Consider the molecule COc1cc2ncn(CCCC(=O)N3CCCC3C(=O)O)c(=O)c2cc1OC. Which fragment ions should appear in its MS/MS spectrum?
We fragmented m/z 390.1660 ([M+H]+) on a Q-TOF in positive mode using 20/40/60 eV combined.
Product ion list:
m=70.0653 i=11 "C4H8N+"; m=114.0554 i=13 "C5H8NO2+"; m=116.0710 i=3 "C5H10NO2+"; m=184.0976 i=100 "C9H14NO3+"; m=189.0665 i=3 "C10H9N2O2+"; m=207.0766 i=2 "C10H11N2O3+"; m=247.1081 i=6 "C13H15N2O3+"; m=275.1027 i=11 "C14H15N2O4+"; m=390.1661 i=23 "C19H24N3O6+"
